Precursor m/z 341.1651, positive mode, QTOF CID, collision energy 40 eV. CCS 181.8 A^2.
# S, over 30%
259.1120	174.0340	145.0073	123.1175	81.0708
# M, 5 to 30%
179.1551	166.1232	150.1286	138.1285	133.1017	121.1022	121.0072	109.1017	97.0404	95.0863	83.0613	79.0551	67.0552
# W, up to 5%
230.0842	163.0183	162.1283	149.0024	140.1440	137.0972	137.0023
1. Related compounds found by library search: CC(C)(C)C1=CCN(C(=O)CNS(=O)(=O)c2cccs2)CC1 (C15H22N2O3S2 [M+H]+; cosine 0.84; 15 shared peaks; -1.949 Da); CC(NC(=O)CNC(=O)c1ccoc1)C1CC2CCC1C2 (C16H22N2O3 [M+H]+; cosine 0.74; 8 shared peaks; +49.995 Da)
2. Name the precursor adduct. [M+H]+
3. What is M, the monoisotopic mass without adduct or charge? 340.1569
4. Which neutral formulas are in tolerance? C13H18F2N8O (+1.9 ppm), C15H24N4O3S (+2.7 ppm), C14H27Cl2FN4 (-5.5 ppm), C14H28O7S (+6.6 ppm), C16H25N2O4P (+7.7 ppm); 46 CHNOPSFCl formulas within 10 ppm
5. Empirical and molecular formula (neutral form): C15H24N4O3S
6. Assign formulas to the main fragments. 259.1120 C11H19N2O3S+, 150.1286 C10H16N+, 145.0073 C4H5N2O2S+, 123.1175 C9H15+, 109.1017 C8H13+, 95.0863 C7H11+, 83.0613 C4H7N2+, 81.0708 C6H9+
7. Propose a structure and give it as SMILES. Cn1cc(S(=O)(=O)NCC(=O)N2CC(C)(C)C3CCCC32)cn1
